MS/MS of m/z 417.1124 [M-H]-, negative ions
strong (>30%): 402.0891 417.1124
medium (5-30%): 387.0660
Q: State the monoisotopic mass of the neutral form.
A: 418.1199
Q: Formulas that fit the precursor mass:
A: C20H22N2O6S (-0.4 ppm), C29H19FS (+1.3 ppm), C18H27O7PS (-4.4 ppm); 114 CHNOPSFCl formulas within 5 ppm
Q: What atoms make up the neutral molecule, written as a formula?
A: C20H22N2O6S
Q: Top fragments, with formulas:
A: 402.0891 C19H18N2O6S-; 387.0660 C18H15N2O6S-
Q: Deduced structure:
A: COc1cc(NS(=O)(=O)c2ccc(-c3c(C)noc3C)cc2)cc(OC)c1OC
Q: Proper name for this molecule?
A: 4-(3,5-DIMETHYL-1,2-OXAZOL-4-YL)-N-(3,4,5-TRIMETHOXYPHENYL)BENZENE-1-SULFONAMIDE
Q: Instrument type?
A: Orbitrap ID-X
Q: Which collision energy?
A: NCE 20
